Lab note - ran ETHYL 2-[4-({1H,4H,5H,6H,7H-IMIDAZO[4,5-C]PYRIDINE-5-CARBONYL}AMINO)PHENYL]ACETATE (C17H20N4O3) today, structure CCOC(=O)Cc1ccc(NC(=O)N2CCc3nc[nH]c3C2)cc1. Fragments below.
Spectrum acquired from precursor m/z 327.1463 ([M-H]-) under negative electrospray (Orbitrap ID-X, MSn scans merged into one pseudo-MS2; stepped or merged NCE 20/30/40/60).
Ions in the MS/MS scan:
122.0723, 100 = C6H8N3- / 107.0490, 70 = C5H5N3- / 80.0380, 56 = C4H4N2- / 93.0458, 17 = C5H5N2- / 106.0411, 12 = C5H4N3- / 327.1440, 4 / 41.9983, 3 = CNO- / 233.0931, 2 = C12H13N2O3-
